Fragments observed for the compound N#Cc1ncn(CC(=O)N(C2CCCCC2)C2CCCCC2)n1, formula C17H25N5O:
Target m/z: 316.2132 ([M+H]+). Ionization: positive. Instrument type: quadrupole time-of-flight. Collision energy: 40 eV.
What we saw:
| m/z | rel. int. | ion |
|---|---|---|
| 98.097 | 100 | C6H12N+ |
| 152.057 | 29 | C5H6N5O+ |
| 180.175 | 26 | C12H22N+ |
| 83.087 | 21 | C6H11+ |
| 81.071 | 18 | C6H9+ |
| 140.108 | 16 | C8H14NO+ |
| 234.136 | 10 | C11H16N5O+ |
| 112.113 | 9 | C7H14N+ |
| 138.128 | 6 | C9H16N+ |
| 135.031 | 5 | C5H3N4O+ |
| 107.036 | 4 | C4H3N4+ |
| 194.191 | 4 | C13H24N+ |
Collision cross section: 274.1
